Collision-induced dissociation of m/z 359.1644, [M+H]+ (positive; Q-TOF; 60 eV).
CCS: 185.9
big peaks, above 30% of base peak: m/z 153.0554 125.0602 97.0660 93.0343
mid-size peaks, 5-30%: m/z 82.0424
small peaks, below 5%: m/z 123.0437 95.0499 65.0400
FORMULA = C16H26N2O5S
SMILES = CCCS(=O)(=O)NC1CCN(Cc2cc(C)c(C(=O)OC)o2)CC1
